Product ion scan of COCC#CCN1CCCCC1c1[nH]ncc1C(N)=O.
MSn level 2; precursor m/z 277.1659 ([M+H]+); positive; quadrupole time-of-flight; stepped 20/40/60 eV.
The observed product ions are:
Tall (over 30%): 277.167. Medium (5 to 30%): 106.066; 161.072; 166.123; 176.082; 178.098; 260.140. Short (up to 5%): 80.051; 133.077; 135.094; 148.051; 152.108; 193.109; 207.125; 228.114.
CCS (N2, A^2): 165.6
